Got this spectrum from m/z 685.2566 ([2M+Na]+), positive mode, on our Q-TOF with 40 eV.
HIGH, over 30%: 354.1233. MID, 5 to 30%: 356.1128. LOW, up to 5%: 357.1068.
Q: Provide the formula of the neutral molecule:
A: C17H18FN3O3
Q: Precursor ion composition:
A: C34H36F2N6NaO6+
Q: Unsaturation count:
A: 10
